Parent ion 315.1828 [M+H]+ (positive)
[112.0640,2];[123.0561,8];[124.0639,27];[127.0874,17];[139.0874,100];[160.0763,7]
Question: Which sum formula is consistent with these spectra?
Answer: C17H22N4O2
Question: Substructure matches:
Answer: lactam, methoxy, secondary amine, benzene ring, pyrazole
Question: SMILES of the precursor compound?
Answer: COc1c(CNC2CC(=O)N(c3ccccc3)C2)c(C)nn1C
Question: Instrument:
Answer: Bruker timsTOF Pro 2
Question: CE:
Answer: 40 eV
Question: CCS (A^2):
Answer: 166.4
